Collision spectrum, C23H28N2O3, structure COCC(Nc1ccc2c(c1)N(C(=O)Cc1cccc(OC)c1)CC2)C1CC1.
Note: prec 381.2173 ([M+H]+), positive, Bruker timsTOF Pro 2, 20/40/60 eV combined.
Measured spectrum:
(65.039, 2) [C5H5+],(67.054, 15) [C5H7+],(91.054, 5) [C7H7+],(99.081, 6) [C6H11O+],(118.065, 7) [C8H8N+],(119.073, 4) [C8H9N+],(121.065, 26) [C8H9O+],(133.075, 13) [C8H9N2+],(134.084, 11) [C8H10N2+],(135.092, 84) [C8H11N2+],(147.092, 15) [C9H11N2+],(159.092, 6) [C10H11N2+],(201.139, 6) [C13H17N2+],(282.136, 4) [C17H18N2O2+],(283.145, 100) [C17H19N2O2+],(295.145, 12) [C18H19N2O2+],(307.144, 3) [C19H19N2O2+],(349.191, 10) [C22H25N2O2+],(381.218, 8) [C23H29N2O3+]
Ion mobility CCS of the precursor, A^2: 200.6
